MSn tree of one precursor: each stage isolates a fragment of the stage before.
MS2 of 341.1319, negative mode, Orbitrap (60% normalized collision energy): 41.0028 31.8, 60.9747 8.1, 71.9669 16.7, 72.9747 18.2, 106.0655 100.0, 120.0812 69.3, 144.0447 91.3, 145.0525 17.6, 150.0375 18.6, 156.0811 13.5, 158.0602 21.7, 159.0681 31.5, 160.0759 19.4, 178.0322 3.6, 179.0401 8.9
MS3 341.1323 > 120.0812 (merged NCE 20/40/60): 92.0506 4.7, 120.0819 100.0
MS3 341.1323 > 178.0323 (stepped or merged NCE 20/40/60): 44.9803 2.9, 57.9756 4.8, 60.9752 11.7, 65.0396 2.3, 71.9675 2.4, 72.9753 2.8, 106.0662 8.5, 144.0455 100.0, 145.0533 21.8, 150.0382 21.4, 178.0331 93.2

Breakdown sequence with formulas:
C19H21N2O2S- -(C11H11NO2S)-> C8H10N-
C19H21N2O2S- -(C10H13NO)-> C9H8NOS-
{"adduct": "[M-H]-", "formula": "C19H22N2O2S", "smiles": "CCc1ccccc1NC(=O)CSCC(=O)Nc1ccc(C)cc1"}
